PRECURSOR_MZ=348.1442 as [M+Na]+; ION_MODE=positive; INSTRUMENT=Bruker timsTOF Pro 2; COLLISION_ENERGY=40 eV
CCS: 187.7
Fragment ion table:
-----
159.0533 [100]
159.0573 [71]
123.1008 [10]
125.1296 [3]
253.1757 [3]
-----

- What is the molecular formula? C17H19N5O2
- Any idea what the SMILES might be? CCc1nc(C2CCCN2C(=O)c2nc(C)n3ccccc23)no1
